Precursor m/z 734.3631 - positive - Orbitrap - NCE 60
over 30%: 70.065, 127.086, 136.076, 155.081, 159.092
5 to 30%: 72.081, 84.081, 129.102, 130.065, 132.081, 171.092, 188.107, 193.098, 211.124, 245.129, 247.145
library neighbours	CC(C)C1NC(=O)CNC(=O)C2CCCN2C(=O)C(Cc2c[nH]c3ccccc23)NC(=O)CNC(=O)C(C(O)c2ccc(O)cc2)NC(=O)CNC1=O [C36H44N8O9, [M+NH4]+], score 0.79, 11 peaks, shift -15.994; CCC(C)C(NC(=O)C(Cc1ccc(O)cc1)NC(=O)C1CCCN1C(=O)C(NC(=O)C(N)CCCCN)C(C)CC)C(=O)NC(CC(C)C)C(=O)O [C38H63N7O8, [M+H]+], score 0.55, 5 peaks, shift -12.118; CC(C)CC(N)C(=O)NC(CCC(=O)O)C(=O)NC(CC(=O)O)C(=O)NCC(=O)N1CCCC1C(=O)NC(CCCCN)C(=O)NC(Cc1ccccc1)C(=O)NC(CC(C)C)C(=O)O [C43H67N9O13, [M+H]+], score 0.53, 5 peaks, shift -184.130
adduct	[M+NH4]+
formula	C36H44N8O8
diagnostic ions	159.092 = tryptophan immonium; 136.076 = tyrosine immonium; 130.065 = indolylmethyl (quinolinium); 72.081 = valine immonium
rdbe	19
class	Carboxylic acids and derivatives / Amino acids, peptides, and analogues
smiles	CC(C)C1NC(=O)CNC(=O)C2CCCN2C(=O)C(Cc2c[nH]c3ccccc23)NC(=O)CNC(=O)C(Cc2ccc(O)cc2)NC(=O)CNC1=O
name	Cyclo(glycyltryptophylprolylglycylvalylglycyltyrosyl)
